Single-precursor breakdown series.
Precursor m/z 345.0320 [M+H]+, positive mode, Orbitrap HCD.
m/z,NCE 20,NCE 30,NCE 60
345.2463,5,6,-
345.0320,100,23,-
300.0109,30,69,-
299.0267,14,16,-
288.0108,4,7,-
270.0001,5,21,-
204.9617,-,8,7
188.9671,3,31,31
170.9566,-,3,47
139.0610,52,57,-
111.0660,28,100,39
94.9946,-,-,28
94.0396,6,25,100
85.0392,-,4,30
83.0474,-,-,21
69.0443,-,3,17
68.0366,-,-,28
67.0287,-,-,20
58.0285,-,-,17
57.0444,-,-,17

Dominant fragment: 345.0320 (C11H13N4O5S2+) at low energy, 94.0396 (C4H4N3+) at high energy.
Give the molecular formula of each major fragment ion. 300.0109 C10H10N3O4S2+; 299.0267 C10H11N4O3S2+; 270.0001 C9H8N3O3S2+; 188.9671 C6H5O3S2+; 170.9566 C6H3O2S2+; 139.0610 C5H7N4O+; 111.0660 C4H7N4+; 94.9946 C5H3S+. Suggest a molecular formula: C11H12N4O5S2. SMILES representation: Cc1cc(S(=O)(=O)Nc2cnn(CC(N)=O)c2)sc1C(=O)O.
